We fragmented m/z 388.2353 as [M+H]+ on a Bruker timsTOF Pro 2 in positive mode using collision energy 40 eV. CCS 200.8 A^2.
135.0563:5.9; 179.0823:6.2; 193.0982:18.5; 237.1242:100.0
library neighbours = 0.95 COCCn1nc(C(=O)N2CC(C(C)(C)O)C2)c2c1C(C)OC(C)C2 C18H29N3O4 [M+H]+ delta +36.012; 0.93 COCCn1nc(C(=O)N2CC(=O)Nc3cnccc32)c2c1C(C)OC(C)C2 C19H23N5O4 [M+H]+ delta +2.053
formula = C20H29N5O3
precursor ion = C20H30N5O3+
fragments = 237.1242 C12H17N2O3+; 193.0982 C10H13N2O2+; 179.0823 C9H11N2O2+; 135.0563 C7H7N2O+
smiles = C1CC(c2cn[nH]c2)CCN1C(=O)c1nn(CCOC)c2c1CC(C)OC2C
